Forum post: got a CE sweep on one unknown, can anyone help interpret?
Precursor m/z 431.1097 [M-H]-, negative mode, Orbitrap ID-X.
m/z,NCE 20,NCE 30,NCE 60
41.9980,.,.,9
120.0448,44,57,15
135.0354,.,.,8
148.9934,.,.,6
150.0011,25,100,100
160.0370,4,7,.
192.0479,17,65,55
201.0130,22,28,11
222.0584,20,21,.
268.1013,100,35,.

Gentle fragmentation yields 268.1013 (C13H18NO3S-) as the main ion, while stronger fragmentation makes 150.0011 (C7H4NOS-) the main ion.
Top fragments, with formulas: 268.1013 C13H18NO3S-; 222.0584 C11H12NO2S-; 192.0479 C10H10NOS-; 150.0011 C7H4NOS-; 120.0448 C7H6NO-
Deduce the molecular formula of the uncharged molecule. C21H24N2O4S2
Can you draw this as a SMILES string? O1Cc2sc(NC(=S)NC(=O)c3ccccc3)c(C(=O)OCC)c2CC1C(C)C
